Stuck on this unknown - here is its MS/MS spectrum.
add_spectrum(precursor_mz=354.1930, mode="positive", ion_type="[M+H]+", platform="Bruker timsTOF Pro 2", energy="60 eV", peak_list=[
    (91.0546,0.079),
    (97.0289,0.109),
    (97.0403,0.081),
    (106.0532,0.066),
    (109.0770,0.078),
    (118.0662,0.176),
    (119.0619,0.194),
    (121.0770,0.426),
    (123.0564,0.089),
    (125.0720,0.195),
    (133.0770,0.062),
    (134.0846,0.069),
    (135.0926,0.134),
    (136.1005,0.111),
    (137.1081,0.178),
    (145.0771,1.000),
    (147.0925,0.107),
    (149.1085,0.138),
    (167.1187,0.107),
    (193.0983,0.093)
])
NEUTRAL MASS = 353.1852
FRAGMENTS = 149.1085 C9H13N2+, 145.0771 C9H9N2+, 137.1081 C8H13N2+, 135.0926 C8H11N2+, 125.0720 C6H9N2O+, 121.0770 C7H9N2+, 119.0619 C7H7N2+, 118.0662 C8H8N+
FORMULA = C19H23N5O2
GROUPS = amide; benzene ring; imidazole
SMILES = c1cc(C)cc2nc(CNC(=O)C3CCOC3c3nccn3CC)[nH]c12
